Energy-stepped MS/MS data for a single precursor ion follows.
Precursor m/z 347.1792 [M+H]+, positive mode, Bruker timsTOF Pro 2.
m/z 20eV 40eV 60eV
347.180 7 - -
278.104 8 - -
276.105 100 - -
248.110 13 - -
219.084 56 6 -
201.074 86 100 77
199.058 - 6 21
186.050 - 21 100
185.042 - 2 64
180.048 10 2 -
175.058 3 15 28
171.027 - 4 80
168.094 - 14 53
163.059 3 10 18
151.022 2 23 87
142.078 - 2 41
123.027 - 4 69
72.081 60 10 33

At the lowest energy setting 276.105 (C15H18NO2S+) is the base peak; at the highest, 186.050 (C12H10S+) is.
Q: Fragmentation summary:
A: 276.105 C15H18NO2S+, 248.110 C14H18NOS+, 219.084 C13H15OS+, 201.074 C13H13S+, 199.058 C13H11S+, 186.050 C12H10S+, 185.042 C12H9S+, 180.048 C9H10NOS+
Q: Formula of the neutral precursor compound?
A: C19H26N2O2S
Q: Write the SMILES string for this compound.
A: Cc1ccc(SC2CCCC2)c(C(=O)NCC(=O)N2CCCC2)c1
